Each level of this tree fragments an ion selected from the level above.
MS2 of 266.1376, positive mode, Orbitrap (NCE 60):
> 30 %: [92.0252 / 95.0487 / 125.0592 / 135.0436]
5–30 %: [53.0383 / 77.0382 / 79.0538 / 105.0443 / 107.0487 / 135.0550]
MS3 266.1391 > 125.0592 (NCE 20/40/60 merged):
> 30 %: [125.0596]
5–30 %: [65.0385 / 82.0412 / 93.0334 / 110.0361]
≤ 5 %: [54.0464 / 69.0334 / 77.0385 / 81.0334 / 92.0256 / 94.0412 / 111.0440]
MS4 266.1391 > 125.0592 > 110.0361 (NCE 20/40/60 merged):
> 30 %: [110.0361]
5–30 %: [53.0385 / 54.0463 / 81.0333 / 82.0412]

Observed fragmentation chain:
C14H20NO4+ -(C7H11NO2)-> C7H9O2+ -(CH3)-> C6H6O2+
{"adduct": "[M+H]+", "formula": "C14H19NO4", "smiles": "COc1cccc(C(=O)NC(CC(C)C)C(=O)O)c1", "name": "N-(3-methoxybenzoyl)leucine"}
